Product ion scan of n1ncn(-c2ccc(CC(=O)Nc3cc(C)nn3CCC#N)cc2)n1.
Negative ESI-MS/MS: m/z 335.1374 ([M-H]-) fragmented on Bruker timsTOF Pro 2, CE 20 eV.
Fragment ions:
**BIG PEAKS, 30-100%** 157.0409, 254.1045, 282.1107
**MID-SIZE PEAKS, 5-30%** 96.0574, 122.0360, 131.0616, 227.0939
**SMALL PEAKS, 0-5%** 129.0470
CCS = 180.8
